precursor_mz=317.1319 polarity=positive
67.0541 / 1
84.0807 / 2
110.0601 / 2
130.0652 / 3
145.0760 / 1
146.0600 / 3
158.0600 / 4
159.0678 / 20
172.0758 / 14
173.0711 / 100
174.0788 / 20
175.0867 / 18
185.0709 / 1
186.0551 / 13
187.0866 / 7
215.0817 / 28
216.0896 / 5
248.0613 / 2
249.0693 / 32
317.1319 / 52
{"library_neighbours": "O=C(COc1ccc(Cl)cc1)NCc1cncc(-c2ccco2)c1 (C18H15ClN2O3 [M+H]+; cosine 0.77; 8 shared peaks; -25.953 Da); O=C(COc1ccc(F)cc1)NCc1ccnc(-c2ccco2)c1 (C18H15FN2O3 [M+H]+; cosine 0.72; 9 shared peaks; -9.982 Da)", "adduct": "[M+H]+", "candidate_formulas": "C17H20N2O2S (+0.2 ppm), C17H17F5 (-1.3 ppm), C9H24N4O4S2 (+2.3 ppm), C12H23F3N2S2 (-2.7 ppm), C8H21ClN6O5 (-5.0 ppm); 26 CHNOPSFCl formulas within 5 ppm", "formula": "C17H20N2O2S", "groups": "amide, thioether, pyridine, furan", "smiles": "O=C(CSC1CCCC1)NCc1ccnc(-c2ccco2)c1", "instrument": "Orbitrap ID-X", "collision_energy": "45% (normalized)"}
